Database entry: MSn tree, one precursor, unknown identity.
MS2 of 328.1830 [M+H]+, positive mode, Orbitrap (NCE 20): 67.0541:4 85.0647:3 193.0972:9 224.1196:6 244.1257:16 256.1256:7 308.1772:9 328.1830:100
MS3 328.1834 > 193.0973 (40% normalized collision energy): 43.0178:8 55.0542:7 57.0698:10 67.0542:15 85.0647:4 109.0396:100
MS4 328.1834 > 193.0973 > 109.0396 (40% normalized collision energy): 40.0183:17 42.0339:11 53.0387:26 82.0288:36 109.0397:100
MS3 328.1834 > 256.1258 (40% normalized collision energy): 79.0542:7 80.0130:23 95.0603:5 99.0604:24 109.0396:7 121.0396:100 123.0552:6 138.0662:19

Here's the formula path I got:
C16H24F2N3O2+ -(C6H11F2N)-> C10H13N2O2+ -(C5H8O)-> C5H5N2O+
C16H24F2N3O2+ -(C4H8O)-> C12H16F2N3O+
Which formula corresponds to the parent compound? C16H23F2N3O2. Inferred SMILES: Cc1c(C(=O)NC2CCC(F)(F)CC2)cnn1C1CCOCC1.
